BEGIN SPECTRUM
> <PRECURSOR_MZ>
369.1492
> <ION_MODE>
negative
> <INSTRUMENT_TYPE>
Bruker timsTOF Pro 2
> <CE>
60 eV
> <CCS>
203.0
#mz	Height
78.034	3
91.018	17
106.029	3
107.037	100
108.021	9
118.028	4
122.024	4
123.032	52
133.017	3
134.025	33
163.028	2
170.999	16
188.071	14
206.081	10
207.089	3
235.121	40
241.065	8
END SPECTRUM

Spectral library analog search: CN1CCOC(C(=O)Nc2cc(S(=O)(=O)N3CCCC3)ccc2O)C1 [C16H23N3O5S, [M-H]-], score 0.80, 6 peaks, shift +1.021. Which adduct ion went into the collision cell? [M-H]-. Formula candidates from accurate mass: C17H26N2O5S (+0.6 ppm), C20H31ClS2 (+2.4 ppm), C17H23FN2O6 (+6.7 ppm), C14H22N6O6 (-9.7 ppm); 84 CHNOPSFCl formulas within 10 ppm. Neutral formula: C17H26N2O5S. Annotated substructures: amide; phenol; sulfonamide; benzene ring; pyrrolidine. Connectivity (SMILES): CCOC(C(=O)Nc1cc(S(=O)(=O)N2CCCC2)ccc1O)C(C)C.
